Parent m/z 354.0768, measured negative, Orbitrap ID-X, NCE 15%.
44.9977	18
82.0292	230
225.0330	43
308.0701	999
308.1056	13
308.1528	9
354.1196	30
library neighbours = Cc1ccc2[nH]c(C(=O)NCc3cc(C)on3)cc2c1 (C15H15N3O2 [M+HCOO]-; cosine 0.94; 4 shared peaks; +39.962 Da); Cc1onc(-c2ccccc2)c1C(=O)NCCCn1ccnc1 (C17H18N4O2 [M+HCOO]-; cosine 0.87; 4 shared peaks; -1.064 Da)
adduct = [M+HCOO]-
formula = C13H15N3O4S
fragments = 308.0701 C13H14N3O4S-, 225.0330 C9H9N2O3S-, 82.0292 C4H4NO-
